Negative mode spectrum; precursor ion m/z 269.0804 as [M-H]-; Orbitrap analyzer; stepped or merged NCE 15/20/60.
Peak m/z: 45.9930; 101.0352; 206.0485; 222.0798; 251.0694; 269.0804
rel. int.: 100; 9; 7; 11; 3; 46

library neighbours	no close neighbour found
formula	C11H15ClN4O2
precursor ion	C11H14ClN4O2-
neutral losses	H2O (water) to 251.0694
class	Pyridines and derivatives / Halopyridines
smiles	CCN(Cc1ccc(Cl)nc1)C(=C[N+](=O)[O-])NC
name	Nitenpyram
